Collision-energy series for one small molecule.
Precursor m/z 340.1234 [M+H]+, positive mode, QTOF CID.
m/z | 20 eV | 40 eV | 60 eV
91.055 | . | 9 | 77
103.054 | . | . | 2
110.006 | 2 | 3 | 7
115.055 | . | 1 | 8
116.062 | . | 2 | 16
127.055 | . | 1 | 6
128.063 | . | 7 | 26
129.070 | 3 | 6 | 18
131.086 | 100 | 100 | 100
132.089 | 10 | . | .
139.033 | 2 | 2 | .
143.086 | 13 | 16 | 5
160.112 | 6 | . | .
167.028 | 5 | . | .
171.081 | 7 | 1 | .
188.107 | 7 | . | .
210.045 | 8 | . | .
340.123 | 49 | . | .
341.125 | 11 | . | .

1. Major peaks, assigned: 131.086 C10H11+, 129.070 C10H9+, 128.063 C10H8+, 116.062 C9H8+, 91.055 C7H7+
2. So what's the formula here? C17H17N5OS
3. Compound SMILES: n1c(-c2cccs2)nnn1CC(=O)NC1CCCc2ccccc21
